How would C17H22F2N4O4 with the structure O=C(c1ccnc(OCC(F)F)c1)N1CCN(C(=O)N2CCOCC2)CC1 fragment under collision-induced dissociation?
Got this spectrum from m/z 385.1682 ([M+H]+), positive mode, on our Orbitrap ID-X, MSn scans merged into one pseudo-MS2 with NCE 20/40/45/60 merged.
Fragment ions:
large [> 30 %]: 42.034 65.020 66.010 70.029 83.029 114.055 176.052 186.036
medium [5–30 %]: 57.013 77.020 96.044 103.035 112.039 158.041 160.057 316.111 385.168
small [≤ 5 %]: 75.024 85.028 298.100
